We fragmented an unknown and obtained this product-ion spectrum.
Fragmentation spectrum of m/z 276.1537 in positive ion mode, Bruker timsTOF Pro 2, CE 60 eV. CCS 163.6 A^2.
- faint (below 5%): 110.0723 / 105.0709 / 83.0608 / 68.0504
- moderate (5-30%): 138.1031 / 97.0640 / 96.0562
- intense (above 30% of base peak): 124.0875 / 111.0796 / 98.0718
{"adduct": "[M+H]+", "fragments": "124.0875 C6H10N3+; 111.0796 C5H9N3+; 98.0718 C4H8N3+; 97.0640 C4H7N3+; 96.0562 C4H6N3+", "formula": "C15H21N3S", "rdbe": "7", "groups": "thioether; benzene ring", "smiles": "CCCn1c(C)nnc1CSc1cc(C)ccc1C"}
